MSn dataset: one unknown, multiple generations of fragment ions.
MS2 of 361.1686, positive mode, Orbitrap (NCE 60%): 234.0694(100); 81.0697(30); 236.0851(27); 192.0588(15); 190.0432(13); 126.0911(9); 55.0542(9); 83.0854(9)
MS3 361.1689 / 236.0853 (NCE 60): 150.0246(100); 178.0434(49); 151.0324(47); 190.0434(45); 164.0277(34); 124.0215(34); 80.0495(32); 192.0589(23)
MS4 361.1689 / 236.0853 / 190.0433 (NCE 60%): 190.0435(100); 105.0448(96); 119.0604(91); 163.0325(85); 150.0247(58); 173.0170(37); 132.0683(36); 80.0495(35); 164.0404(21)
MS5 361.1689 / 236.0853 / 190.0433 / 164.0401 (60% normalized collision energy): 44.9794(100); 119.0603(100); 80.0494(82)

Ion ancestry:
C18H25N4O2S+, minus C7H11NO gives C11H14N3OS+, minus C2H6O gives C9H8N3S+, minus CN gives C8H8N2S+
adduct	[M+H]+
formula	C18H24N4O2S
smiles	NC1CCCC(C(=O)Nc2ccc3nc(N4CCOCC4)sc3c2)C1
